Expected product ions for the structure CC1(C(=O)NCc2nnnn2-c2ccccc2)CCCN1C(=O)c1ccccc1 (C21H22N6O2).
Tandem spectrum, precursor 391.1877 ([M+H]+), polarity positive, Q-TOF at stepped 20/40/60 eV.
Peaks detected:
77.0390:15[C6H5+] 105.0344:100[C7H5O+] 188.1080:63[C12H14NO+] 216.1026:24[C13H14NO2+] 391.1877:4[C21H23N6O2+]
Collision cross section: 193.5
